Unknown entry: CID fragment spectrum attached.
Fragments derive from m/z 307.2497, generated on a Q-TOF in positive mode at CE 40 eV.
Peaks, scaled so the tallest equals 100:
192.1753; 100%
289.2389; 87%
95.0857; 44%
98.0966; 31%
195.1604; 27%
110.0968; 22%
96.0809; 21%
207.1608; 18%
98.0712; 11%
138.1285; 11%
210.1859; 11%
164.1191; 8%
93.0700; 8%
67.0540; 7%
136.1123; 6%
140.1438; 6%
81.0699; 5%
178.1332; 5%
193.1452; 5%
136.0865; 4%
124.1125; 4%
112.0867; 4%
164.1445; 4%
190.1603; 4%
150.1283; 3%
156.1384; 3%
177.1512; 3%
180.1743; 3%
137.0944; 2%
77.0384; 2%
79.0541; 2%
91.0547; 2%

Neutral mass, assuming [M+H]+: 307.2497 - 1.0073 = 306.2424 Da.
Q: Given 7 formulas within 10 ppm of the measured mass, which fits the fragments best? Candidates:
C17H30N4O +1.5 ppm, 100%
C14H31FN4O2 -2.2 ppm, 28%
C15H35N2O2P -3.9 ppm, 33%
C16H34O5 +5.9 ppm, 23%
C10H27FN10 +6.5 ppm, 66%
C17H30N4O accounts for m/z 289.2389 as C17H29N4+, something the runner-up C10H27FN10 cannot do.
C17H30N4O was retained as the molecular formula: +1.5 ppm, RDBE 5, best fragment agreement.
Reading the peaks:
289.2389 C17H29N4+, loss of water (H2O)
207.1608 C11H19N4+, loss of C6H12O
195.1604 C10H19N4+, loss of C7H12O
192.1753 C13H22N+, loss of C4H9N3O
110.0968 C7H12N+, loss of C10H19N3O
98.0966 C6H12N+, loss of C11H19N3O
98.0712 C4H8N3+, loss of C13H23NO
96.0809 C6H10N+, loss of C11H21N3O
95.0857 C7H11+, loss of C10H20N4O
Fragmentation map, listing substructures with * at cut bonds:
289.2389 *C1(CN2CCCC(Cn3nc(C)nc3C)C2)CCCCC1
207.1608 *CN1CCCC(Cn2nc(C)nc2C)C1
195.1604 *N1CCCC(Cn2nc(C)nc2C)C1
192.1753 *CC1CCCN(CC2(*)CCCCC2)C1
Match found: C17H30N4O / Cc1nc(C)n(CC2CCCN(CC3(O)CCCCC3)C2)n1
